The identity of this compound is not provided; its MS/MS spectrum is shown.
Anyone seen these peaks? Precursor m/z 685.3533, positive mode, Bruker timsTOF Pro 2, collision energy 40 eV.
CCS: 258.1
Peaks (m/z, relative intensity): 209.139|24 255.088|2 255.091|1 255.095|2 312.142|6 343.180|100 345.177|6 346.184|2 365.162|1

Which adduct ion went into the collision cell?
[2M+H]+
So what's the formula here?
C15H26N4O3S
What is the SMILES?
CC(C)(C)CS(=O)(=O)N1CC(C(=O)NC)C(c2cnn(C)c2)C1
